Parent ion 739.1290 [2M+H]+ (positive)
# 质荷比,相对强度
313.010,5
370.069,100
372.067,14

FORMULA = C18H15N3O2S2
SMILES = O=C(NC1CC1)c1cccc(NC(=O)c2csc(-c3cccs3)n2)c1
NAME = N-[3-(cyclopropylcarbamoyl)phenyl]-2-(thiophen-2-yl)-1,3-thiazole-4-carboxamide
INSTRUMENT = Bruker timsTOF Pro 2
COLLISION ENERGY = 20 eV
CCS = 261.7
